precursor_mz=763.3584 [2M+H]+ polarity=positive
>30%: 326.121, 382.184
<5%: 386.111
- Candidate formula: C20H25F2NO4
- Instrument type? Bruker timsTOF Pro 2
- Energy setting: 40 eV
- CCS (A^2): 283.8
